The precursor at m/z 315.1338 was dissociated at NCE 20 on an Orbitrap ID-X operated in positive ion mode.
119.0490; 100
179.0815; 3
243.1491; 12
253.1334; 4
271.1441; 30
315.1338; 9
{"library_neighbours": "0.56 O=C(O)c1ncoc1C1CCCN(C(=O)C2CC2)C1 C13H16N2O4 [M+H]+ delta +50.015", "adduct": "[M+H]+", "candidate_formulas": "C17H18N2O4 (-0.4 ppm), C9H22N4O6S (+1.6 ppm), C10H18N8O2S (-2.6 ppm), C12H21F3N2O2S (-3.4 ppm), C11H27N2O2PS2 (+4.4 ppm); 23 CHNOPSFCl formulas within 5 ppm", "formula": "C17H18N2O4", "neutral_losses": "CO2 (carbon dioxide) to 271.1441", "smiles": "N1(C(=O)c2ccc(C)cc2)CCC(c2ocnc2C(=O)O)CC1"}
